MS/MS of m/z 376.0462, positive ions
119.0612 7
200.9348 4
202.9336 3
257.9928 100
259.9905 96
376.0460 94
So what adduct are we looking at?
[M+H]+
Molecule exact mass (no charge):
375.0383
So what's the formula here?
C17H15BrFN3O
Annotation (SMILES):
O=C(NCCCn1cnc2ccccc21)c1cc(F)ccc1Br
MS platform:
Bruker timsTOF Pro 2
Energy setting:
20 eV
Collision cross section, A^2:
177.3
